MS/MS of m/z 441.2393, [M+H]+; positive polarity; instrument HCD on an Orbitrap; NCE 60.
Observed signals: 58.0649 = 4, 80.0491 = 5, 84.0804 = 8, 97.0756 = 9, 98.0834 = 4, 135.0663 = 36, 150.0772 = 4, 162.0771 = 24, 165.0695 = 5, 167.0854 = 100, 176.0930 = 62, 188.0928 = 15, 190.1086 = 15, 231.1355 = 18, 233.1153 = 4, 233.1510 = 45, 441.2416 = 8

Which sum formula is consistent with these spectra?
C26H28N6O
Connectivity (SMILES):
Cc1nnc2ccc(N3CCCN(C(=O)CC(c4ccccc4)c4ccccc4)CC3)nn12
